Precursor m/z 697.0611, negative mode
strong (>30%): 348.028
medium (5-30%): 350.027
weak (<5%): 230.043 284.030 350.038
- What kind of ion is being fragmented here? [2M-H]-
- What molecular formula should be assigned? C12H10F3N3O4S
- Instrument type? Bruker timsTOF Pro 2
- Energy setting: 40 eV
- CCS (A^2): 231.9
